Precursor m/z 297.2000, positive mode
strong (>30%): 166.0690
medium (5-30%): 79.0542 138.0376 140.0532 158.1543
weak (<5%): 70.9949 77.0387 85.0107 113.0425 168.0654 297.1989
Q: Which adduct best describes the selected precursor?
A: [M+H]+
Q: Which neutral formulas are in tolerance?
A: C16H28N2OS (+1.7 ppm), C21H25F (-4.4 ppm), C18H29ClO (+6.9 ppm), C16H25FN2O2 (+9.2 ppm); 14 CHNOPSFCl formulas within 10 ppm
Q: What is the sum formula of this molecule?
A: C16H28N2OS
Q: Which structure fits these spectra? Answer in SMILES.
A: CC(C)CCC(CO)NC(C)c1nc2c(s1)CCCC2
Q: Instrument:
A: Bruker timsTOF Pro 2
Q: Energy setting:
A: 20/40/60 eV combined
Q: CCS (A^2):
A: 175.6
